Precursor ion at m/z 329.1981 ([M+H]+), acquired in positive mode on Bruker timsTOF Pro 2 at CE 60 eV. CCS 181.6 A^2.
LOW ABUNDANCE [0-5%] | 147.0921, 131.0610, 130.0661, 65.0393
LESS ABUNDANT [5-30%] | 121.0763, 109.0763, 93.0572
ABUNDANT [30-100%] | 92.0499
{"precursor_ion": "C18H25N4O2+", "fragments": "121.0763 C7H9N2+; 93.0572 C6H7N+; 92.0499 C6H6N+", "formula": "C18H24N4O2", "rdbe": "9", "smiles": "n1ccccc1CN1CC(c2nc(CCC(C)(C)C)no2)CC1=O"}
